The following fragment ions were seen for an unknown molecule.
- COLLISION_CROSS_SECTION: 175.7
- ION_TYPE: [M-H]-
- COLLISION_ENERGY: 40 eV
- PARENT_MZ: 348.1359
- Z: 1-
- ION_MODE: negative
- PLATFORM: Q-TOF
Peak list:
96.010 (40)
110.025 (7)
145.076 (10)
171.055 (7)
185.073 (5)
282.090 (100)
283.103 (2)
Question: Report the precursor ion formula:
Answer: C20H18N3O3-
Question: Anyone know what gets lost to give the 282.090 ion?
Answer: C5H6
Question: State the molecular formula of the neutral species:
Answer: C20H19N3O3
Question: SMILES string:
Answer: Cc1cc2cc(NC(=O)CN3C(=O)C4C5C=CC(C5)C4C3=O)ccc2[nH]1
